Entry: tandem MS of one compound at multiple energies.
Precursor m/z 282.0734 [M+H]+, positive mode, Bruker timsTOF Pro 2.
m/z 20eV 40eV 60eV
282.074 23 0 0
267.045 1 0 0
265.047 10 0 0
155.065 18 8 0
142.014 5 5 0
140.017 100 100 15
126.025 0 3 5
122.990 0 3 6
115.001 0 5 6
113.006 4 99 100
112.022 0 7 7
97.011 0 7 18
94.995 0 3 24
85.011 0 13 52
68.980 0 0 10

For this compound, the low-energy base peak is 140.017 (C6H6NOS+) and the high-energy base peak is 113.006 (C5H5OS+).
Formula	C12H15N3OS2
Smiles	CCCc1cnc(NCc2cc(C(N)=O)cs2)s1
